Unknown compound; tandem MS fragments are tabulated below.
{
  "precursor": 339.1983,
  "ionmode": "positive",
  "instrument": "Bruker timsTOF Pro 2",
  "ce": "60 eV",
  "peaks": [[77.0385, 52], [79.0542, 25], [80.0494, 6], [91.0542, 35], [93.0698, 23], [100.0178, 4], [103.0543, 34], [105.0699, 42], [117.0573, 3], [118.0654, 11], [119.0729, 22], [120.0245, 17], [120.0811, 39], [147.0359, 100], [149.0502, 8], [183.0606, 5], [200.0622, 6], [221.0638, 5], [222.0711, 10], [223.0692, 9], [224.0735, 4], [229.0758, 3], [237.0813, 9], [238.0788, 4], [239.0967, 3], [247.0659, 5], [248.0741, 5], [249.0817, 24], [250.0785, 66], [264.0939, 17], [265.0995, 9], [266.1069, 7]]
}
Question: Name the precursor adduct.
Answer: [M+H]+
Question: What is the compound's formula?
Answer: C20H23FN4
Question: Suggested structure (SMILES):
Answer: CCN(CC)Cc1cccc(CNc2ncnc3ccc(F)cc23)c1
